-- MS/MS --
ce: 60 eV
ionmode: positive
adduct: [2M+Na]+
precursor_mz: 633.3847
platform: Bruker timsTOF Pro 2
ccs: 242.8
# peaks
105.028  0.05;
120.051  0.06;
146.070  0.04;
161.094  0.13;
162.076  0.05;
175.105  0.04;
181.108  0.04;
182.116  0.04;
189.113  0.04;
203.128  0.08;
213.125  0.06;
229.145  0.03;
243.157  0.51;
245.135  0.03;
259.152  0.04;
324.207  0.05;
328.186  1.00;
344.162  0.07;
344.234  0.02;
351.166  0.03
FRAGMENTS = 328.186 C14H23N7NaO+, 259.152 C12H20N4NaO+, 243.157 C12H20N4Na+, 203.128 C9H16N4Na+, 189.113 C10H13N4+, 181.108 C8H13N4O+, 146.070 C8H8N3+
FORMULA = C14H23N7O
SMILES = CC(C)Cn1ncnc1CN1CCC(O)(Cn2ccnn2)C1
